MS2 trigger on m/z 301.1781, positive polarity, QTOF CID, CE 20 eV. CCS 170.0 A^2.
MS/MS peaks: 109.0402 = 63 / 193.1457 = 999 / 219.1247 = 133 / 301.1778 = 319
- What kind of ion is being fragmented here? [M+H]+
- Formulas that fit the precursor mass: C14H24F4O2 (-1.4 ppm), C15H20N6O (+3.2 ppm), C15H28N2S2 (+4.8 ppm), C12H24N6OS (-8.0 ppm); 22 CHNOPSFCl formulas within 10 ppm
- Determine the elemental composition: C15H20N6O
- Best-matching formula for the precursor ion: C15H21N6O+
- Interpreted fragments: 219.1247 C11H15N4O+, 193.1457 C10H17N4+, 109.0402 C5H5N2O+
- What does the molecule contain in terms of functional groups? amide; piperidine; pyrazole
- Connectivity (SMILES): C1(n2cnnc2C2CCN(C(=O)c3cn[nH]c3C)CC2)CC1
